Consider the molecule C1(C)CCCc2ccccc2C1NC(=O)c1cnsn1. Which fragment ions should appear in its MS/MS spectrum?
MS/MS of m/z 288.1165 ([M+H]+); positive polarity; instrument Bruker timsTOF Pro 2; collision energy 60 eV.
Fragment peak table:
78.0401  5, 91.0534  28, 112.9822  11, 115.0536  49, 115.0577  41, 116.0676  8, 117.0704  100, 130.0775  6
Ion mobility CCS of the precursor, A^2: 161.7
